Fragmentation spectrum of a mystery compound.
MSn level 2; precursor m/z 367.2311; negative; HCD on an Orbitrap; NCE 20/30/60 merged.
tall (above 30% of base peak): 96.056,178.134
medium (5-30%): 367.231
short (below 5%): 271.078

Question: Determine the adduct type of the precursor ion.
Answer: [M-H]-
Question: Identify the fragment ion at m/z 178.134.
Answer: C10H16N3-
Question: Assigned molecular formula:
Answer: C19H30F2N4O
Question: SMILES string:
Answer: C1CC(C(C)NC(=O)Nc2nn(C3CCCCC3)cc2C)CCC1(F)F
